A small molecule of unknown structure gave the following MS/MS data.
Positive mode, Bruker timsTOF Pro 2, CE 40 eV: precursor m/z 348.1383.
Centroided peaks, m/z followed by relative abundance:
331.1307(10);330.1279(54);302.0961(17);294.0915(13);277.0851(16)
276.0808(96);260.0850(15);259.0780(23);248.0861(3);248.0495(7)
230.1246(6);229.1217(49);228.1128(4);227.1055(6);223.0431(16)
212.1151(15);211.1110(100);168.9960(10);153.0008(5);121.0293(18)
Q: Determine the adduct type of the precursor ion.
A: [M+H]+
Q: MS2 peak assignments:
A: 330.1279 C17H20N3O2S+; 302.0961 C15H16N3O2S+; 276.0808 C13H14N3O2S+
Q: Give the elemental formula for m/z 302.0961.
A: C15H16N3O2S+
Q: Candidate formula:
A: C17H21N3O3S
Q: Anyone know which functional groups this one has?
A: amide, sulfone, benzene ring, pyrazole
Q: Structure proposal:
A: CCCc1cc(NC(=O)c2ccc(S(=O)(=O)C3CCC3)cc2)n[nH]1
